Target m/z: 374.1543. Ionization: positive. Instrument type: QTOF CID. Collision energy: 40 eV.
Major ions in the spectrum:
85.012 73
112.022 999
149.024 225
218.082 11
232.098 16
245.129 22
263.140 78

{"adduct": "[M+H]+", "formula": "C19H23N3O3S", "smiles": "Cc1ncsc1CN(C)CC1CCN(C(=O)c2cccc(C(=O)O)c2)C1"}
